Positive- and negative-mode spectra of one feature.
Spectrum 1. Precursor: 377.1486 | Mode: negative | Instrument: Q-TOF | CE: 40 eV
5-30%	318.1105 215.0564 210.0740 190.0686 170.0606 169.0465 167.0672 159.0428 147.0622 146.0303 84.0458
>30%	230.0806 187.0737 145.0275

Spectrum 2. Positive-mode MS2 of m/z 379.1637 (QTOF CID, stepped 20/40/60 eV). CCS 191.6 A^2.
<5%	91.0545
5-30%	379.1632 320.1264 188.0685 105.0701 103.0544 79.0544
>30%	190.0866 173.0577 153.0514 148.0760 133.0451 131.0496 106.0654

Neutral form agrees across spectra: 378.1559 from 377.1486 as [M-H]-; 378.1564 from 379.1637 as [M+H]+.
State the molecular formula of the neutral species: C20H21F3N2O2
Main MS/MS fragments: from the [M-H]- precursor, 230.0806 C11H11F3NO-, 215.0564 C10H8F3NO-, 159.0428 C8H6F3-, 145.0275 C7H4F3-, 84.0458 C4H6NO-
Identify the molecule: 3-acetamido-3-phenyl-N-{1-[3-(trifluoromethyl)phenyl]ethyl}propanamide
Top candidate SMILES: c1(C(C)NC(=O)CC(NC(C)=O)c2ccccc2)cccc(C(F)(F)F)c1
